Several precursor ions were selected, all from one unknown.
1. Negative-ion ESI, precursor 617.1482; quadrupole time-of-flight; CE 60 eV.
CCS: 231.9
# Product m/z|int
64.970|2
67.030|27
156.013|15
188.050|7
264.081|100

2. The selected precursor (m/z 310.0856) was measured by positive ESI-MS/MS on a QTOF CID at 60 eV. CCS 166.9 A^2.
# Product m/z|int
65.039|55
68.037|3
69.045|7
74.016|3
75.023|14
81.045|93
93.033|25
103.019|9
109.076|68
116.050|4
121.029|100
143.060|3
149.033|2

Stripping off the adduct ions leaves 309.0777 from 617.1482 as [2M-H]-; 309.0783 from 310.0856 as [M+H]+.
Which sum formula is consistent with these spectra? C13H15N3O4S. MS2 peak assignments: from the [2M-H]- precursor, 264.081 C12H14N3O2S-; 188.050 C6H10N3O2S-; 156.013 C6H6NO2S-; 67.030 C3H3N2-. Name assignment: 3-{[3-(1H-pyrazol-1-yl)propyl]sulfamoyl}benzoic acid. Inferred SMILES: O=C(O)c1cccc(S(=O)(=O)NCCCn2cccn2)c1.
